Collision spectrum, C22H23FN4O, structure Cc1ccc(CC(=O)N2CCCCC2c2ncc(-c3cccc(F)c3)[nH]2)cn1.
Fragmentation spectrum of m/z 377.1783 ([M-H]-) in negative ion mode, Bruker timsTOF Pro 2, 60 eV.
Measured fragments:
# HIGH [over 30%]
244.125 [C14H15FN3-]; 161.051 [C9H6FN2-]
# MID [5 to 30%]
242.109 [C14H13FN3-]; 214.080 [C12H9FN3-]; 200.072; 186.048 [C10H5FN3-]; 174.060 [C10H7FN2-]; 134.043
# LOW [up to 5%]
187.067 [C11H8FN2-]; 110.043
